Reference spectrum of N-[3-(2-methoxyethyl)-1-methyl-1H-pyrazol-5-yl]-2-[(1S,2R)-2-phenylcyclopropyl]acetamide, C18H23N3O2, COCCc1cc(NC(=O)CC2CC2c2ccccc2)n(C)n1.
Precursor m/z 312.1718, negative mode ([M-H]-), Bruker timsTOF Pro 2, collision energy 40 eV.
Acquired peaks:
  131.0871 | 140 (C10H11-)
  139.0751 | 836
  152.0827 | 349 (C7H10N3O-)
  154.0986 | 1000 (C7H12N3O-)
  164.0836 | 215 (C8H10N3O-)
  166.0985 | 259 (C8H12N3O-)
  178.0982 | 301 (C9H12N3O-)
  270.1611 | 255 (C16H20N3O-)
CCS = 208.0
